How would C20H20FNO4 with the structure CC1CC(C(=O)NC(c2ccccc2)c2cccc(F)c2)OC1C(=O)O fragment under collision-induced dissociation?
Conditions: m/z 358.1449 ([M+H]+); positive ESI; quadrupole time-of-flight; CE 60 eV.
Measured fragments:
{"mz": [165.070,183.061,170.053,185.075,152.062],
 "intensity": [100,28,11,9,3],
 "annotation": ["C13H9+","C13H8F+","","C13H10F+",""]}
